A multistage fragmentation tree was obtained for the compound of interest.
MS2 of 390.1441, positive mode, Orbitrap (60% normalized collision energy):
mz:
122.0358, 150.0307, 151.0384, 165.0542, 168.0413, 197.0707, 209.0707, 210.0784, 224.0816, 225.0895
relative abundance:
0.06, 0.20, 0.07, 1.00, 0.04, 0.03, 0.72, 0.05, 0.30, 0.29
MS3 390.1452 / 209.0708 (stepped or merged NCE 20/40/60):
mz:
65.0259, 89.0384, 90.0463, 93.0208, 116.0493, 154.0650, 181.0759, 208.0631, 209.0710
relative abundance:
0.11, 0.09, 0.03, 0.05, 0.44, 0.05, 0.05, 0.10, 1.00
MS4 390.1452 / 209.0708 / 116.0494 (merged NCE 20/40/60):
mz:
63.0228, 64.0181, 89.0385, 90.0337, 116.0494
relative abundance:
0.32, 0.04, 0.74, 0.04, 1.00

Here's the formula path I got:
C22H20N3O4+, minus C9H11NO3 gives C13H9N2O+, minus C5H3NO gives C8H6N+
ADDUCT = [M+H]+
FORMULA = C22H19N3O4
SMILES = COc1cccc(OC)c1C(=O)NCc1ccc(-c2nc3ncccc3o2)cc1
